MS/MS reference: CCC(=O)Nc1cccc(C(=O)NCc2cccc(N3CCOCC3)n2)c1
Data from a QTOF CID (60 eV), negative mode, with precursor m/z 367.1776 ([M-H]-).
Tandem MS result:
92.0499 (100), 94.0297 (51), 104.0496 (9), 117.0446 (5), 121.0386 (5), 148.0759 (13), 149.0338 (19), 174.0654 (4), 213.0660 (3), 224.0829 (4), 242.0999 (12), 281.1396 (4)
CCS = 192.5
